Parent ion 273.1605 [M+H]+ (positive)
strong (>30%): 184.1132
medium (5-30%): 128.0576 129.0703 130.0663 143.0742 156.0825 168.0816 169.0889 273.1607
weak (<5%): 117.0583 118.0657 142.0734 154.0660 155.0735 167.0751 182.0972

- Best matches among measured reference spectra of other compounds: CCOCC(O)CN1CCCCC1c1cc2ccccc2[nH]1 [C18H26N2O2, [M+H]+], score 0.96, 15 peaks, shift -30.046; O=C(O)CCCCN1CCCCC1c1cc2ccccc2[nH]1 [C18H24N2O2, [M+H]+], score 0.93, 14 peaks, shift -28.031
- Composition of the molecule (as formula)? C16H20N2O2
- Peak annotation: 184.1132 C13H14N+; 169.0889 C12H11N+; 168.0816 C12H10N+; 156.0825 C11H10N+; 154.0660 C11H8N+; 143.0742 C10H9N+; 130.0663 C9H8N+; 129.0703 C10H9+
- Elucidated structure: O=C(O)CCN1CCCCC1c1cc2ccccc2[nH]1
- Name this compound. 3-[2-(1H-indol-2-yl)piperidin-1-yl]propanoic acid
- Which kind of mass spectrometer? Bruker timsTOF Pro 2
- Which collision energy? stepped 20/40/60 eV
- CCS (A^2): 163.2
